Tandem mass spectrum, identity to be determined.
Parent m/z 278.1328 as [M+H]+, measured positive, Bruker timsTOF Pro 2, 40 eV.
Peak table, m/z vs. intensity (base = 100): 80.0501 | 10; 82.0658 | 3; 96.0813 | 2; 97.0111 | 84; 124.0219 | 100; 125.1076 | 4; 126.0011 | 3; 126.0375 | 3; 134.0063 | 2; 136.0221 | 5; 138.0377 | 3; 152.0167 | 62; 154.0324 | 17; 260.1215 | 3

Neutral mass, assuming [M+H]+: 278.1328 - 1.0073 = 277.1255 Da.
21 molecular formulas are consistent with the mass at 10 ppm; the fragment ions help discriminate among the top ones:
C11H20FN3O2S -1.8 ppm, 76%
C14H19N3OS +2.3 ppm, 100%
C12H24NO2PS -3.7 ppm, 75%
C7H16FN9S +7.9 ppm, 71%
C11H23N3OS2 -9.9 ppm, 35%
The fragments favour C14H19N3OS (+2.3 ppm; RDBE 7).
Annotated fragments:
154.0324 C7H8NOS+, loss of C7H12N2
152.0167 C7H6NOS+, loss of C7H14N2
136.0221 C7H6NS+, loss of C7H14N2O
126.0375 C6H8NS+, loss of C8H12N2O
125.1076 C7H13N2+, loss of C7H7NOS
124.0219 C6H6NS+, loss of C8H14N2O
80.0501 C5H6N+, loss of C9H14N2OS
Rough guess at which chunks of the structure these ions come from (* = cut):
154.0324 *C(=O)c1ncsc1C1CC1
152.0167 *C(=O)c1ncsc1C1CC1
126.0375 *c1ncsc1C1CC1
125.1076 *N1CC2CNCC2(C)C1
The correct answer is rac-4-[(3aR,6aS)-3a-methyl-octahydropyrrolo[3,4-c]pyrrole-2-carbonyl]-5-cyclopropyl-1,3-thiazole, C14H19N3OS, SMILES CC12CNCC1CN(C(=O)c1ncsc1C1CC1)C2.
